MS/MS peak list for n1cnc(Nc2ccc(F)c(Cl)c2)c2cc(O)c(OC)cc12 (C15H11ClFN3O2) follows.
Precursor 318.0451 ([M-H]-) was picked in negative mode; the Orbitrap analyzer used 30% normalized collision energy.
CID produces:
267.0439 : 2
275.0259 : 27
302.0128 : 20
303.0204 : 100
318.0438 : 30
